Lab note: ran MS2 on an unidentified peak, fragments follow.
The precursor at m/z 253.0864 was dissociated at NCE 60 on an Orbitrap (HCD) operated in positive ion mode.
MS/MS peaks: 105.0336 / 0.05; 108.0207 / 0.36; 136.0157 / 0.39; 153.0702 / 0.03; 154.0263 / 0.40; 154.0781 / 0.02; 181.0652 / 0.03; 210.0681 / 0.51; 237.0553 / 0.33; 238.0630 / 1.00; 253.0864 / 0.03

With [M+H]+ as the ion type, we get M = 253.0864 - 1.0073 = 252.0791.
Neutral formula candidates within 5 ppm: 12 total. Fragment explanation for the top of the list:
C8H14ClFN4O2 +0.8 ppm, 71%
C7H14FN4O3P +1.5 ppm, 85%
C16H12O3 +1.9 ppm, 87%
C14H14F2S +2.8 ppm, 57%
C6H10F2N6O3 +3.5 ppm, 86%
Tie-break: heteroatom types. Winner C16H12O3 (+1.9 ppm, RDBE 11); runner-up C6H10F2N6O3 needs more element kinds.
Explained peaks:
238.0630 C15H10O3+, loss of a methyl radical (CH3)
237.0553 C15H9O3+, loss of CH4
210.0681 C14H10O2+, loss of C2H3O
Q: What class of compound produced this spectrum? O-methylated flavonoids
The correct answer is 5-Methoxyflavone, C16H12O3, SMILES o1c(-c2ccccc2)cc(=O)c2c(OC)cccc12.
